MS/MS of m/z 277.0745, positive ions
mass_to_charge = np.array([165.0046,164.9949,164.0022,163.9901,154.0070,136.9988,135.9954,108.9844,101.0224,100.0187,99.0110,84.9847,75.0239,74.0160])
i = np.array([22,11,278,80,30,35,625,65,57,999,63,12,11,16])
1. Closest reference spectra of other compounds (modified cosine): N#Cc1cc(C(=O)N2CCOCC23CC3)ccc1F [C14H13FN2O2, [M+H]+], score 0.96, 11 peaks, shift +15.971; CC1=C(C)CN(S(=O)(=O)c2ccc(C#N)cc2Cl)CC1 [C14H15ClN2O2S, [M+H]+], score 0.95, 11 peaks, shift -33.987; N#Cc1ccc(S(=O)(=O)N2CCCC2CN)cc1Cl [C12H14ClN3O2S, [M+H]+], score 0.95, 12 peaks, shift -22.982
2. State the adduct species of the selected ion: [M+H]+
3. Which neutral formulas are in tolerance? C14H13ClN2O2 (+2.4 ppm), C9H13FN4O3S (-7.3 ppm), C9H19ClFO4P (-7.7 ppm), C11H13FO7 (+9.8 ppm); 46 CHNOPSFCl formulas within 10 ppm
4. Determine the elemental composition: C14H13ClN2O2
5. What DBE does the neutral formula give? 9
6. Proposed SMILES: N#Cc1ccc(Cl)c(C(=O)N2CCOCC23CC3)c1
7. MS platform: Bruker timsTOF Pro 2
8. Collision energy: 60 eV
9. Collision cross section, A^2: 161.3
